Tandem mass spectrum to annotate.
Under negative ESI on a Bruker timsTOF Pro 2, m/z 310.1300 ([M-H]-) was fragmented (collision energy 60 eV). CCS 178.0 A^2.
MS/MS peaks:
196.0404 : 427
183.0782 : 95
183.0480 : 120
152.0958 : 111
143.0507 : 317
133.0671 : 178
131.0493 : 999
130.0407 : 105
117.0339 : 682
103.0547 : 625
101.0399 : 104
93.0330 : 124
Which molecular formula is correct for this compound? C16H17N5O2. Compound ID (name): 1-(3-methyl-1-benzofuran-2-carbonyl)-3-(1H-1,2,3,4-tetrazol-5-yl)piperidine. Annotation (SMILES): Cc1c(C(=O)N2CCCC(c3nnn[nH]3)C2)oc2ccccc12.
